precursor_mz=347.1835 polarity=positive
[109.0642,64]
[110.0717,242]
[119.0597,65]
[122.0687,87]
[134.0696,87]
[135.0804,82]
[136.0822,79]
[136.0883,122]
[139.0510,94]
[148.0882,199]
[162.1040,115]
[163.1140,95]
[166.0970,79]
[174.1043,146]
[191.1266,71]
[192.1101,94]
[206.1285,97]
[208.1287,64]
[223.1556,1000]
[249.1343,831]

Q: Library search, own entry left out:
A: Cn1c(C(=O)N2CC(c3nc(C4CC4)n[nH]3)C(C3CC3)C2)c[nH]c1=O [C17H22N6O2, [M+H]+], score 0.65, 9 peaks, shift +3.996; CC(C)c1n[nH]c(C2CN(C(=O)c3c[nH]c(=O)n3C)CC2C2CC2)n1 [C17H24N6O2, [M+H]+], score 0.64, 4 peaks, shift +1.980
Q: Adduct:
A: [M+H]+
Q: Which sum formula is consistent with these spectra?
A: C16H22N6O3
Q: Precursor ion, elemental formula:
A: C16H23N6O3+
Q: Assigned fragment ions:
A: 249.1343 C12H17N4O2+, 223.1556 C11H19N4O+, 206.1285 C11H16N3O+, 174.1043 C10H12N3+, 162.1040 C9H12N3+, 148.0882 C8H10N3+, 136.0883 C7H10N3+, 110.0717 C5H8N3+
Q: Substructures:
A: amide; methoxy; pyrrolidine; pyrazole; pyrimidine
Q: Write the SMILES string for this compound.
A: c1(N2CC(OC)CC2CNC(=O)c2cnn(C)c2OC)ccncn1
Q: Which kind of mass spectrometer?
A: Bruker timsTOF Pro 2
Q: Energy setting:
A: 40 eV
Q: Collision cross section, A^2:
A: 177.7
